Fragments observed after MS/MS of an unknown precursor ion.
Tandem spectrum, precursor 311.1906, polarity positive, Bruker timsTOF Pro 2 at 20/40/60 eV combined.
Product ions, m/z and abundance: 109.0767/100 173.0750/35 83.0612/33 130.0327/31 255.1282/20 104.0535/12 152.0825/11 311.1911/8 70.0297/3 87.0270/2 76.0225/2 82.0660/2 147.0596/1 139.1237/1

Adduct [M+H]+ -> M = 311.1906 - 1.0073 = 310.1833 Da
Taking C15H26N4OS from the 20 candidates at 10 ppm (+1.9 ppm error, RDBE 5).
Fragment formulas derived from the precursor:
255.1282 C11H19N4OS+, loss of butene (C4H8)
173.0750 C7H13N2OS+, loss of C8H14N2
152.0825 C7H10N3O+, loss of C8H17NS
130.0327 C5H8NOS+, loss of C10H19N3
109.0767 C6H9N2+, loss of C9H18N2OS
104.0535 C4H10NS+, loss of C11H17N3O
83.0612 C4H7N2+, loss of C11H20N2OS
Everything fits C1CSCCN1C(=O)NC(C)c1cn(C(C)(C)C)nc1C, a C15H26N4OS molecule.
